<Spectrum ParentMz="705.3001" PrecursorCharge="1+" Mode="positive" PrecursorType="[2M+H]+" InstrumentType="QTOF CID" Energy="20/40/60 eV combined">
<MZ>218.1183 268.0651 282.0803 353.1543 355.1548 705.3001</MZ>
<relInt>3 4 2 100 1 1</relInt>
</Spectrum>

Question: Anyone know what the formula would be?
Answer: C17H24N2O4S
Question: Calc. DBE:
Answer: 7
Question: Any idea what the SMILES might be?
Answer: COc1ccc(C(=O)N2CCCCC2)cc1S(=O)(=O)N1CCCC1
Question: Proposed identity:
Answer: 1-[4-methoxy-3-(pyrrolidine-1-sulfonyl)benzoyl]piperidine
